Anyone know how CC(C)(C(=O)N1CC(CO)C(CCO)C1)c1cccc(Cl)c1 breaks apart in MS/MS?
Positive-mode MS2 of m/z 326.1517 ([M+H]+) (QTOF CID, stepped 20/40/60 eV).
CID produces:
High (> 30 %): m/z 326.1527, 153.0471, 125.0159
Mid (5–30 %): m/z 146.1179, 128.1073
Low (≤ 5 %): m/z 308.1420, 89.0386, 110.0969
